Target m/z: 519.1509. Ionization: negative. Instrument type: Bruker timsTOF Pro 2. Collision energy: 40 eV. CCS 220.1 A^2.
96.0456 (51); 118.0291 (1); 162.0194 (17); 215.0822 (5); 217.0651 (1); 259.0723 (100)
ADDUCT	[2M-H]-
FORMULA	C13H12N2O4
FRAGMENTS	259.0723 C13H11N2O4-, 215.0822 C12H11N2O2-, 162.0194 C8H4NO3-, 96.0456 C5H6NO-
SMILES	Cc1cc(CC(=O)Nc2cccc(C(=O)O)c2)no1
